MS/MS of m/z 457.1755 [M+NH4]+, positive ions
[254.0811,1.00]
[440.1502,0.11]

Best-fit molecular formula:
C27H21NO5
Which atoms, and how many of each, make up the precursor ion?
C27H25N2O5+
Assign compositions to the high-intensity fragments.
440.1502 C27H22NO5+; 254.0811 C15H12NO3+
Predicted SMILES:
O=C(OCC(=O)c1cccc2ccccc12)c1cccc(N2C(=O)C3CC=CCC3C2=O)c1
Which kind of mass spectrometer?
Orbitrap ID-X
Collision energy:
NCE 15
